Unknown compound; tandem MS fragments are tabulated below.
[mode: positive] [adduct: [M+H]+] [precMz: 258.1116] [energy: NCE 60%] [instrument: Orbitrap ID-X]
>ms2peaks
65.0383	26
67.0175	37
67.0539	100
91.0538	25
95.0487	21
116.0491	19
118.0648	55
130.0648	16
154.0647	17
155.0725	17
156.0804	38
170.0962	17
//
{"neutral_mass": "257.1052", "precursor_ion": "C15H16NO3+", "fragments": "156.0804 C11H10N+, 118.0648 C8H8N+, 67.0539 C5H7+, 67.0175 C4H3O+, 65.0383 C5H5+", "diagnostic_ions": "91.0538 = benzyl/tropylium", "formula": "C15H15NO3", "rdbe": "9", "groups": "carboxylic acid, amide, benzene ring", "smiles": "O=C(O)C1CN(C(=O)C2CC23CC3)c2ccccc21"}
